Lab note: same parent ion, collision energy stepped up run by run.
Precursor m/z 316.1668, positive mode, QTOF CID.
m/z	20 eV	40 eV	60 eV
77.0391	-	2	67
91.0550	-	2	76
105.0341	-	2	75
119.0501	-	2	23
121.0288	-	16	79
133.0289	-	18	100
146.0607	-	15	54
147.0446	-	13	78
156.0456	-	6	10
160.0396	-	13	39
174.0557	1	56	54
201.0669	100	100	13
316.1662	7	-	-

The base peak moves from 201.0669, C11H9N2O2+, at the lowest energy to 133.0289, C8H5O2+, at the highest.
- What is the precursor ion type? [M+H]+
- Key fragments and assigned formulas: 201.0669 C11H9N2O2+, 174.0557 C10H8NO2+, 160.0396 C9H6NO2+, 156.0456 C10H6NO+, 147.0446 C9H7O2+, 146.0607 C9H8NO+, 133.0289 C8H5O2+, 121.0288 C7H5O2+
- Which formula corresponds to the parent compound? C17H21N3O3
- Molecular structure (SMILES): c1(Oc2ccccc2C(=O)N2CCOCC(C)C2)cnn(C)c1
- What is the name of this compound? 6-methyl-4-{2-[(1-methyl-1H-pyrazol-4-yl)oxy]benzoyl}-1,4-oxazepane
